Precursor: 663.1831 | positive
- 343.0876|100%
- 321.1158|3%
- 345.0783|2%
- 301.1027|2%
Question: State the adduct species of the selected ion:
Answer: [2M+Na]+
Question: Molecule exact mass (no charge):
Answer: 320.0972
Question: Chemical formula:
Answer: C16H14F2N2O3
Question: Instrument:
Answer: Bruker timsTOF Pro 2
Question: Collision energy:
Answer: stepped 20/40/60 eV
Question: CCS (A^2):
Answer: 243.5
